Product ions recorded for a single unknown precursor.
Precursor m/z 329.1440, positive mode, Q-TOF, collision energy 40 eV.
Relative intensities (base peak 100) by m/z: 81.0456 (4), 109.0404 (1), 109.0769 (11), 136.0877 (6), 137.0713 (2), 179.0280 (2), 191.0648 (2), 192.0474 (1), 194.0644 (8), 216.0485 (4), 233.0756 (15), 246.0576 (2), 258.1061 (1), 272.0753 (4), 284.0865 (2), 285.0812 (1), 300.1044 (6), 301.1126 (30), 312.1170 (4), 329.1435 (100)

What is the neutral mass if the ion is [M+H]+? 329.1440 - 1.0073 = 328.1367 Da.
We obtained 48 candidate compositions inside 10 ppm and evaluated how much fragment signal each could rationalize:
C14H21FN4O2S -0.6 ppm, 93%
C17H20N4OS +2.9 ppm, 100%
C14H18F2N4O3 +6.2 ppm, 95%
C10H17FN10S +7.6 ppm, 92%
Under C17H20N4OS, m/z 272.0753 reads as C13H12N4OS+; under C14H18F2N4O3 it has no valid formula.
Formula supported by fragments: C17H20N4OS, +2.9 ppm, RDBE 10.
Identify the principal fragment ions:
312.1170 C17H18N3OS+, loss of ammonia (H3N)
301.1126 C15H17N4OS+, loss of ethylene (C2H4)
300.1044 C15H16N4OS+, loss of C2H5
233.0756 C12H13N2OS+, loss of C5H8N2
216.0485 C12H10NOS+, loss of C5H11N3
109.0769 C6H9N2+, loss of C11H12N2OS
81.0456 C4H5N2+, loss of C13H16N2OS
What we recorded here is 5-[(1-ethyl-1H-imidazol-2-yl)methyl]-8-thia-4,6-diazatricyclo[7.5.0.0,2,7]tetradeca-1(9),2(7),5-trien-3-one, with formula C17H20N4OS and SMILES CCn1ccnc1Cc1nc2sc3c(c2c(=O)[nH]1)CCCCC3.
